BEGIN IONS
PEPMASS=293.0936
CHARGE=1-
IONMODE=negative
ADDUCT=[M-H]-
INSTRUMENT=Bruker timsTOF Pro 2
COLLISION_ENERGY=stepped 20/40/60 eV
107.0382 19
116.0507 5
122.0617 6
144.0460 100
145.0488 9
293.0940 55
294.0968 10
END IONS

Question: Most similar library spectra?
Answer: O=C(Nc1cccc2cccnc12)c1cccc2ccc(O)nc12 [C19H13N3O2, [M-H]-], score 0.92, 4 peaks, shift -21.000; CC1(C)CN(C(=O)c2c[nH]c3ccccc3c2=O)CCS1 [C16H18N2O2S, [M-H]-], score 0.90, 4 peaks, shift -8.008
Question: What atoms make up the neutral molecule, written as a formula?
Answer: C17H14N2O3
Question: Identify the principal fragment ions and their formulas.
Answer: 144.0460 C9H6NO-; 122.0617 C7H8NO-; 107.0382 C6H5NO-
Question: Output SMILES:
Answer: c12ccccc1c(=O)[nH]cc2C(=O)Nc1cccc(OC)c1
